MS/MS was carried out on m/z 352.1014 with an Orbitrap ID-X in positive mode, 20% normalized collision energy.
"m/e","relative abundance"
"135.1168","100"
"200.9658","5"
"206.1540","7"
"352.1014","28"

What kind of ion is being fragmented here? [M+H]+. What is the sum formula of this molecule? C16H22BrN3O. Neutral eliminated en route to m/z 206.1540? C3H3BrN2. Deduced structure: c1nn(CCC(=O)NC23CC4CC(CC(C4)C2)C3)cc1Br.
